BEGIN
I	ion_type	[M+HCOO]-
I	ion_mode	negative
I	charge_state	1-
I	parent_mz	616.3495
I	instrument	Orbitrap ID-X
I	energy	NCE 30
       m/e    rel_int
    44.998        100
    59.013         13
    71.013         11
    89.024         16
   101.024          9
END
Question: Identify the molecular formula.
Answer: C33H49NO7
Question: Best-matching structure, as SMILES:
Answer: OC1C(CO)OC(OC2CCC3(C)C(=CCC4c5ccc(C(C)C6NCC(C)CC6O)c(C)c5CC43)C2)C(O)C1O
Question: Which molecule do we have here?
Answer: Veratrosine
